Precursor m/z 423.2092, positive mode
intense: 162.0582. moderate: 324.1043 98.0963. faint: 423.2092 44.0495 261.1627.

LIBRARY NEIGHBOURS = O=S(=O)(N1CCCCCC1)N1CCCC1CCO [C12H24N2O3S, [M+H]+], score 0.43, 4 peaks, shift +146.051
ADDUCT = [M+H]+
CANDIDATE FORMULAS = C17H34N4O4S2 (-0.5 ppm), C17H28F6N2O3 (+3.6 ppm), C22H31ClF4O (+4.7 ppm); 59 CHNOPSFCl formulas within 5 ppm
FORMULA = C17H34N4O4S2
SMILES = O=S(=O)(N1CCCCCC1)N1CCCN(S(=O)(=O)N2CCCCCC2)CC1
INSTRUMENT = Orbitrap ID-X
COLLISION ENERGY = NCE 30%
